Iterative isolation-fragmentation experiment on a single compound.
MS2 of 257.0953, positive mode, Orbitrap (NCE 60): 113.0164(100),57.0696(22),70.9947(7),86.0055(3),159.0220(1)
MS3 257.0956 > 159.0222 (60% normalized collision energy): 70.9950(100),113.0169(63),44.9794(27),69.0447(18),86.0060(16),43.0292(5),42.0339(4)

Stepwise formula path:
C11H17N2O3S+ -(C6H10O)-> C5H7N2O2S+
1. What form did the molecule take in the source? [M+H]+
2. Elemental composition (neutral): C11H16N2O3S
3. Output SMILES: CC(C)(C)CC(=O)Nc1nc(CC(=O)O)cs1
